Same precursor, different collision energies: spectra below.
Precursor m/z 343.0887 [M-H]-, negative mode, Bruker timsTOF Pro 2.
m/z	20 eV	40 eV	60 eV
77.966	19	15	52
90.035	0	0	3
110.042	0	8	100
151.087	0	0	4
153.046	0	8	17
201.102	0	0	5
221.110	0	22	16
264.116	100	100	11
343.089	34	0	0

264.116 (C13H15FN3O2-) dominates at low energy and 110.042 (C6H5FN-) at high energy.
Assign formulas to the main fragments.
264.116 C13H15FN3O2-; 221.110 C12H14FN2O-; 153.046 C7H6FN2O-; 110.042 C6H5FN-; 77.966 NO2S-
Composition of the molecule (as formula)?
C13H17FN4O4S
What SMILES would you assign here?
NC(=O)c1cc(NC(=O)C2CCN(S(N)(=O)=O)CC2)ccc1F
Record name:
N-(3-carbamoyl-4-fluorophenyl)-1-sulfamoylpiperidine-4-carboxamide
